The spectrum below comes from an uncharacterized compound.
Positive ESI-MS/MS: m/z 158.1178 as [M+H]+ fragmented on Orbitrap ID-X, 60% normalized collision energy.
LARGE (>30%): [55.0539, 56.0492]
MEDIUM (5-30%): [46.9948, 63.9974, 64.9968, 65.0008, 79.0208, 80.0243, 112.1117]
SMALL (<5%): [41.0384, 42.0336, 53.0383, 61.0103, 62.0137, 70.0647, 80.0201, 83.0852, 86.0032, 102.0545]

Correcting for [M+H]+, the parent compound comes out at 158.1178 - 1.0073 = 157.1105 Da.
Nothing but C8H15NO2 fits inside 5 ppm (+1.6 ppm off, RDBE 2).
Annotated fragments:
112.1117 C7H14N+, loss of formic acid (or H2O + CO) (CH2O2)
70.0647 C4H8N+, loss of C4H8O2; pyrrolinium (proline/pyrrolidine immonium)
56.0492 C3H6N+, loss of C5H10O2
55.0539 C4H7+, loss of C4H9NO2
Putative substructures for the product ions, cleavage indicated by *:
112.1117 *CN1C(C)CCC1C
Conclusion: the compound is CC1CCC(C)N1CC(=O)O, formula C8H15NO2.
